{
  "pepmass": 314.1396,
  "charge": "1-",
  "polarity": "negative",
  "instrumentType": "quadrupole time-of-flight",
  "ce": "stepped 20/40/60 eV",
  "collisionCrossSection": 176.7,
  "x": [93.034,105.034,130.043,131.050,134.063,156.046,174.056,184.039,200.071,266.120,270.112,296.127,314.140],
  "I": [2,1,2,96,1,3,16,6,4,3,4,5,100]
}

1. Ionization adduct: [M-H]-
2. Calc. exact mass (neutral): 315.1471
3. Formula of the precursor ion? C18H20NO4-
4. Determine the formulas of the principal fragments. 184.039 C11H6NO2-; 174.056 C10H8NO2-; 131.050 C9H7O-
5. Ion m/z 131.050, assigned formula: C9H7O-
6. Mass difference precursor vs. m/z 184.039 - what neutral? C7H14O2
7. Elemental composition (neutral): C18H21NO4
8. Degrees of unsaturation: 9
9. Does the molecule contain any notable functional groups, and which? amide; alcohol; benzene ring; furan
10. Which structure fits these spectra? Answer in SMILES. Cc1oc2ccccc2c1C(=O)NC1CC(O)C12CCOCC2
